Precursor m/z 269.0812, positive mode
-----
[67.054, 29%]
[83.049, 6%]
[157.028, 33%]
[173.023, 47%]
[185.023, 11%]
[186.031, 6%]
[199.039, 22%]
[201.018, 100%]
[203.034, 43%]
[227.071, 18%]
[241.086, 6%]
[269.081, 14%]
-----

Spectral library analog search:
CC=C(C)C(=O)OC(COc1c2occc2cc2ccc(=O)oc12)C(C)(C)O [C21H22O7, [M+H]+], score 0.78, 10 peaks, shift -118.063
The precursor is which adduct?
[M+H-H2O]+
Elemental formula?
C16H14O5
Fragment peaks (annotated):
203.034 C11H7O4+; 201.018 C11H5O4+; 173.023 C10H5O3+; 157.028 C10H5O2+; 67.054 C5H7+
What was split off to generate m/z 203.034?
C5H6
Is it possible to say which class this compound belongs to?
Furanocoumarins
Suggested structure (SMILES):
CC1(C)OC1COc1c2occc2cc2ccc(=O)oc12
Exam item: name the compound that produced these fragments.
Heraclenin
What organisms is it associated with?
Prangos uloptera, Ammi majus, Stauranthus perforatus, among others
Which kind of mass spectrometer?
Orbitrap ID-X
Energy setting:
NCE 30
